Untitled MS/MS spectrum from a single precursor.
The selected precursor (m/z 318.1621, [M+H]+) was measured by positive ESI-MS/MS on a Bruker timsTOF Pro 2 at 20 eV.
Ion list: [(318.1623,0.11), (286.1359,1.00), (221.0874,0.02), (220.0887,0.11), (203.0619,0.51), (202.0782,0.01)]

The [M+H]+ assignment implies a neutral mass of 318.1621 - 1.0073 = 317.1548 Da.
Mass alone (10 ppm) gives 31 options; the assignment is C17H20FN3O2, error +2.7 ppm, RDBE 9.
Top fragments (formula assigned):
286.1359 C16H17FN3O+, loss of methanol (CH4O)
220.0887 C11H11FN3O+, loss of C6H10O
203.0619 C11H8FN2O+, loss of C6H13NO
Solution: rac-5-(4-fluorophenyl)-N-[(1R,2R)-2-methoxycyclopentyl]-1-methyl-1H-pyrazole-3-carboxamide (C17H20FN3O2), SMILES COC1CCCC1NC(=O)c1cc(-c2ccc(F)cc2)n(C)n1.
